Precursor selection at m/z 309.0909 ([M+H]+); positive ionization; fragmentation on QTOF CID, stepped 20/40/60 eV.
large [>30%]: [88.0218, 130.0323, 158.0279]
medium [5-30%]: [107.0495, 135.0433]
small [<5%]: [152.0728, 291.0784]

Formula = C14H16N2O4S
Fragments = 291.0784 C14H15N2O3S+, 158.0279 C6H8NO2S+, 135.0433 C8H7O2+, 130.0323 C5H8NOS+, 107.0495 C7H7O+, 88.0218 C3H6NS+
Name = 4-{[(3-acetyl-1,3-thiazolidin-4-yl)formamido]methyl}benzoic acid
Smiles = CC(=O)N1CSCC1C(=O)NCc1ccc(C(=O)O)cc1
